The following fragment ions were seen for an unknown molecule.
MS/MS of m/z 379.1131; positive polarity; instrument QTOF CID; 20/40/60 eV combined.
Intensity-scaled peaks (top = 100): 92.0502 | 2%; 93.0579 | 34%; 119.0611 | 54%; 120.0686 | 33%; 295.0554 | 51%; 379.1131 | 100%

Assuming [M+H]+, what neutral mass results? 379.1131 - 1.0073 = 378.1058 Da.
Mass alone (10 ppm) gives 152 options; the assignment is C18H19FN2O4S, error +2.3 ppm, RDBE 10.
Breaking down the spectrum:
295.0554 C13H12FN2O3S+, loss of C5H8O
120.0686 C7H8N2+, loss of C11H12FO4S
These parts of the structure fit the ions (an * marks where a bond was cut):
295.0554 *Oc1ccc(S(=O)(=O)N2CCc3cnccc32)cc1F
120.0686 *N1CCc2cnccc21
We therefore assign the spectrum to O=S(=O)(c1ccc(OC2CCOCC2)c(F)c1)N1CCc2cnccc21, a compound of formula C18H19FN2O4S.
